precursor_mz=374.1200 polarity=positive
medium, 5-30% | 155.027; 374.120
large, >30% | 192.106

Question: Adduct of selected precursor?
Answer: [M+H]+
Question: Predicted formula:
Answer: C17H24ClNO4S
Question: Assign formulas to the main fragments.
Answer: 192.106 C8H18NO2S+, 155.027 C8H8ClO+
Question: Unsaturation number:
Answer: 6
Question: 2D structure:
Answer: COc1ccc(Cl)cc1CC(=O)N(C)C1CCCCC1S(C)(=O)=O
Question: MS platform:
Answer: Bruker timsTOF Pro 2
Question: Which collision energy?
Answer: 20 eV
Question: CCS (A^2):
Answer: 183.0
